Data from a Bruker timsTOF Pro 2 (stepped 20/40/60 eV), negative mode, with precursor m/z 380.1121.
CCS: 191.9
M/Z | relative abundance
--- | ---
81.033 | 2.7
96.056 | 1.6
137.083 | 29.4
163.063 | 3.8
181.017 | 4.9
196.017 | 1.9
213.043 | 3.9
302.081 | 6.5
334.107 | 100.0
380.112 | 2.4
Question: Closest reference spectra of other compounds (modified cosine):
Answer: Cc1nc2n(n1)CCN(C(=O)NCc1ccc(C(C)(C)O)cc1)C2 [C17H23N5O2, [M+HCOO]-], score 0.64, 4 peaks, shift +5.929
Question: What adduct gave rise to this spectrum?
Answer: [M+HCOO]-
Question: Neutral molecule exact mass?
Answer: 335.1149
Question: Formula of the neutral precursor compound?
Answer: C15H18ClN5O2
Question: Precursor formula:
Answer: C16H19ClN5O4-
Question: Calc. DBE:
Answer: 9
Question: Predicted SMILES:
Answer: COc1cc(Cl)ccc1CNC(=O)NC1CCc2ncnn2C1
